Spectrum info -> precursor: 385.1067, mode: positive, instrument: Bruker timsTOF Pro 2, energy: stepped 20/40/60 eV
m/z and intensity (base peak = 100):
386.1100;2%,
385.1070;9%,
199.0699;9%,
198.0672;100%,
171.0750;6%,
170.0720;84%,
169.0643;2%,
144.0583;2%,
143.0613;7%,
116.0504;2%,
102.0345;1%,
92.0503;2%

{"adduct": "[M+H]+", "formula": "C19H17ClN4O3", "smiles": "COc1cc(NC(=O)c2cccc(Nc3ncccn3)c2)c(OC)cc1Cl"}
